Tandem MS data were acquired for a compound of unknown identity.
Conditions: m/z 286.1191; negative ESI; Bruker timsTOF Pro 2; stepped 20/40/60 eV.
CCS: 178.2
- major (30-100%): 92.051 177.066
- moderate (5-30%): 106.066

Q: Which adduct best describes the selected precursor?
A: [M-H]-
Q: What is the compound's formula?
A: C15H17N3O3
Q: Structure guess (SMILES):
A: Cc1noc(C)c1CN(C)C(=O)C(=O)Nc1ccccc1
